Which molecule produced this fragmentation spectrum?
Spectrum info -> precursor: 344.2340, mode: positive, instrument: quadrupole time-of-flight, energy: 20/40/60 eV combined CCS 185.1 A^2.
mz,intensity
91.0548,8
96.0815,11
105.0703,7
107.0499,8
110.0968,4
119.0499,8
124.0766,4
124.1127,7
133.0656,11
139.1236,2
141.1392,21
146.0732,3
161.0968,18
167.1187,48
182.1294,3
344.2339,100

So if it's [M+H]+, the molecule itself is 344.2340 - 1.0073 = 343.2267 Da.
Within 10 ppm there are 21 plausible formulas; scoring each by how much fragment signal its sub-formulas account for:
C17H30FN3O3 -1.2 ppm, 78%
C20H29N3O2 +2.2 ppm, 100%
C13H26FN9O +6.7 ppm, 100%
C17H33N3O2S -7.6 ppm, 76%
Fragment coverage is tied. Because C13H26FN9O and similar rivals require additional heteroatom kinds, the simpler C20H29N3O2 is chosen (+2.2 ppm; RDBE 8).
Major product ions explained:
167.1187 C9H15N2O+, loss of C11H15NO
161.0968 C11H13O+, loss of C9H17N3O
141.1392 C8H17N2+, loss of C12H13NO2
133.0656 C9H9O+, loss of C11H21N3O
96.0815 C6H10N+, loss of C14H20N2O2
Rough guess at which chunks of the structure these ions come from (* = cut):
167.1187 *C(=O)N1CCC2CCN(C)CC21
161.0968 *Cc1ccccc1OC1CCC1
141.1392 *N1CCC2CCN(C)CC21
96.0815 *C1CCN(C)CC1*
These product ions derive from CN1CCC2CCN(C(=O)NCc3ccccc3OC3CCC3)C2C1, molecular formula C20H29N3O2.
